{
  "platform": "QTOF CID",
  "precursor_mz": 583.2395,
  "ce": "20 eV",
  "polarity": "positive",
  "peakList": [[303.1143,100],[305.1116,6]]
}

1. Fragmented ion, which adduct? [2M+Na]+
2. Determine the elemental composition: C14H20N2O2S
